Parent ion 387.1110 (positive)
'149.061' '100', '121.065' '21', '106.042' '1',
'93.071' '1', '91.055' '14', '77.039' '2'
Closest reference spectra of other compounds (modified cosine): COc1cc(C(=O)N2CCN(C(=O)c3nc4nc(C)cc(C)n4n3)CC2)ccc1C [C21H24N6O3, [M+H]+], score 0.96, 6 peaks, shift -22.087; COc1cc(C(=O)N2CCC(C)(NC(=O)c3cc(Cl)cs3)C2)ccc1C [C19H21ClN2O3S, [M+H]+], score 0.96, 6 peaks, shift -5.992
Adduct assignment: [M+H]+
Formula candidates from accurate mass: C11H21F3O11 (+0.3 ppm), C12H20ClF5N2O4 (+1.4 ppm), C16H17F3N4O2S (+3.3 ppm); 169 CHNOPSFCl formulas within 10 ppm
Proposed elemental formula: C16H17F3N4O2S
Interpret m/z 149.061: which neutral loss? C7H9F3N4S
Structure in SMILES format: COc1cc(C(=O)N2CCN(c3nnc(C(F)(F)F)s3)CC2)ccc1C
Instrument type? Bruker timsTOF Pro 2
Which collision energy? 40 eV
CCS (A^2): 185.7
